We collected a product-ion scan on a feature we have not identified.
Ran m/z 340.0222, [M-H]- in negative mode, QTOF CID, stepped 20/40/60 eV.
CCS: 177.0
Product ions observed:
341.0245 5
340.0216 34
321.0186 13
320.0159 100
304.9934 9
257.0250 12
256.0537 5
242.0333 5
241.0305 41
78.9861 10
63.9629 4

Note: [M-H]- assumed; M = 340.0222 + 1.0073 = 341.0295 Da.
formula_candidates=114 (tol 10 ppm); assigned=C15H13ClFNO3S; error=+1.8 ppm; rdbe=9
Top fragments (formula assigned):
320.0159 C15H11ClNO3S-, loss of hydrogen fluoride (FH)
304.9934 C14H8ClNO3S-, loss of CH4F
78.9861 CH3O2S-, loss of C14H9ClFNO
63.9629 O2S-, loss of C15H12ClFNO
Putative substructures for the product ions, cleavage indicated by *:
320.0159 *c1c(Cl)cccc1NC(=O)c1cc(S(C)(=O)=O)ccc1C
78.9861 *S(C)(=O)=O
Structure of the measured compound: N-(3-chloro-2-fluorophenyl)-5-methanesulfonyl-2-methylbenzamide, C15H13ClFNO3S, Cc1ccc(S(C)(=O)=O)cc1C(=O)Nc1cccc(Cl)c1F.
